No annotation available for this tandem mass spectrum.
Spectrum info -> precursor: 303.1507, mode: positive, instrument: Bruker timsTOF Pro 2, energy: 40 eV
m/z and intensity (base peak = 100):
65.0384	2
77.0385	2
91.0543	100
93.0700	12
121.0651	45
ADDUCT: [M+H]+
FRAGMENTS: 121.0651 C8H9O+, 93.0700 C7H9+, 91.0543 C7H7+
FORMULA: C17H19FN2O2
RDBE: 9
SMILES: COc1ccccc1CNC(=O)NCCc1ccc(F)cc1
